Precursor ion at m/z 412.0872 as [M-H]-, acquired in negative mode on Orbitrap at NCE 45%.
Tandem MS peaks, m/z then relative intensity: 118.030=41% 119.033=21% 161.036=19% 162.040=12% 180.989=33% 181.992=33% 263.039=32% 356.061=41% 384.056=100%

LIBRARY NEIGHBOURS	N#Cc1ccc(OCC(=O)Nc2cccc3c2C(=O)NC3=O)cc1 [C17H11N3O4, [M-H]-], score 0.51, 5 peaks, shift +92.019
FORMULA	C21H19NO6S
PRECURSOR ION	C21H18NO6S-
RDBE	13
SMILES	COc1ccccc1Oc1ccc(S(=O)(=O)Nc2ccc3c(c2)OCCO3)cc1
